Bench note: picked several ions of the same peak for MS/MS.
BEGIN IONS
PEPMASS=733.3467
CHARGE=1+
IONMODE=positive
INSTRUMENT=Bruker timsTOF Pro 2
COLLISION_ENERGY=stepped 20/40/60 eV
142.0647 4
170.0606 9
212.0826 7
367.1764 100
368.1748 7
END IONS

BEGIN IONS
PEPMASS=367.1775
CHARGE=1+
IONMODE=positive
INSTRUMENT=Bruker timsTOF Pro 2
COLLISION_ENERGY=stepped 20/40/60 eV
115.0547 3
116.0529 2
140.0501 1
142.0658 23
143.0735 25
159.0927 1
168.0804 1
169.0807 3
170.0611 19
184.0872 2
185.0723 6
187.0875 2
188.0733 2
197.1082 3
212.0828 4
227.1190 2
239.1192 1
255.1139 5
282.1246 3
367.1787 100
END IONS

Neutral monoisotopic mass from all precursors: 366.1697 from 733.3467 as [2M+H]+, 366.1702 from 367.1775 as [M+H]+.
So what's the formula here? C20H22N4O3. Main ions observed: from the [M+H]+ precursor, 255.1139 C15H15N2O2+, 185.0723 C11H9N2O+, 170.0611 C11H8NO+, 143.0735 C10H9N+, 142.0658 C10H8N+. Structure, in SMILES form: Cc1cc(C(=O)N2CCOCC2c2noc(C(C)C)n2)c2ccccc2n1.
